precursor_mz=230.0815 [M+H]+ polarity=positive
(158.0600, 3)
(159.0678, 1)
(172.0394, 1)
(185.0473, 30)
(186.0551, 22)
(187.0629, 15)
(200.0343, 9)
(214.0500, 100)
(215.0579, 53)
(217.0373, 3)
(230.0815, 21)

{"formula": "C13H11NO3", "smiles": "COc1ccc2nc3occc3c(OC)c2c1", "name": "Pteleine", "main_family": "Rutaceae", "instrument": "Orbitrap ID-X", "collision_energy": "NCE 45%"}
